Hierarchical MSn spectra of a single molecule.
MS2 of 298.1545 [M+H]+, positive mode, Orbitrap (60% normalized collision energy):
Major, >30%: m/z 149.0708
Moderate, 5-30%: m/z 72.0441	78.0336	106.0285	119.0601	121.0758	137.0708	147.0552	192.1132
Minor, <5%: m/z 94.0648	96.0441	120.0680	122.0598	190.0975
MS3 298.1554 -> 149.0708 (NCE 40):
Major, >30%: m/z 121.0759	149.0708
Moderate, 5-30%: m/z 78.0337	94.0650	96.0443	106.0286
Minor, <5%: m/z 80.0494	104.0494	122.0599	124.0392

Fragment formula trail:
C17H20N3O2+ -(C9H11NO)-> C8H9N2O+
Question: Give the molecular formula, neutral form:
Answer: C17H19N3O2
Question: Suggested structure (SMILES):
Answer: CN(C)C(=O)c1ccc(N2CCOc3ccccc3C2)nc1
